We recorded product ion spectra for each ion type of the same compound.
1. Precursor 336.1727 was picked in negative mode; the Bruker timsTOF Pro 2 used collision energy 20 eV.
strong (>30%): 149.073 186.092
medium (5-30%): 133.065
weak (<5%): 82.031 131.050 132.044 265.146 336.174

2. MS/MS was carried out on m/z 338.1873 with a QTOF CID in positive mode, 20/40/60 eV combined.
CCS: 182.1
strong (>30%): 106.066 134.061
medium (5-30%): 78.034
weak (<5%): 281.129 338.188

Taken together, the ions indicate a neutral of 337.1800 from 336.1727 as [M-H]-; 337.1800 from 338.1873 as [M+H]+.
Q: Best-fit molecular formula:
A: C20H23N3O2
Q: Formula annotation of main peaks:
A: from the [M+H]+ precursor, 134.061 C8H8NO+, 106.066 C7H8N+, 78.034 C5H4N+
Q: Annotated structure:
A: O=C(CCc1ccccn1)NC(Cc1ccccc1)C(=O)NC1CC1
